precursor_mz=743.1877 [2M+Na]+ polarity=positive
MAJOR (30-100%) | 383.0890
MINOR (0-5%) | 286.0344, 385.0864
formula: C17H17ClN4O3
instrument: Bruker timsTOF Pro 2
collision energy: 40 eV
ccs: 262.6
